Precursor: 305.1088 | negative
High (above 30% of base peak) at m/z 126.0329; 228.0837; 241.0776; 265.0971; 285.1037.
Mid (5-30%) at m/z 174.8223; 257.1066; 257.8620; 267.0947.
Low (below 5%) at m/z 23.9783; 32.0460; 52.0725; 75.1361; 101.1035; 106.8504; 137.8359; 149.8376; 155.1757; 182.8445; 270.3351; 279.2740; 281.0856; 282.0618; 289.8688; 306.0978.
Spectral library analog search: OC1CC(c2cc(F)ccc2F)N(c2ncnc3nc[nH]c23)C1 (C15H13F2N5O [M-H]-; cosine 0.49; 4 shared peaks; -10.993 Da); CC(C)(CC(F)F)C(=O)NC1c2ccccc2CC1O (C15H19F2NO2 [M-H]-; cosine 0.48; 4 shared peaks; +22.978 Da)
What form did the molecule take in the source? [M-H]-
Monoisotopic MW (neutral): 306.1180
Write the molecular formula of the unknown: C16H16F2N2O2
Fragmentation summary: 285.1037 C16H14FN2O2-; 265.0971 C16H13N2O2-; 257.1066 C15H14FN2O-; 241.0776 C14H10FN2O-; 228.0837 C11H12F2NO2-
Neutral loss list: FH (hydrogen fluoride) to 285.1037
Number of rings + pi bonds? 9
Predicted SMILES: Cc1cc[nH]c1C(=O)N1CC(O)CC1c1cc(F)ccc1F
Instrument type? Bruker timsTOF Pro 2
Which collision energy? 20 eV
Collision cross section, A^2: 173.2
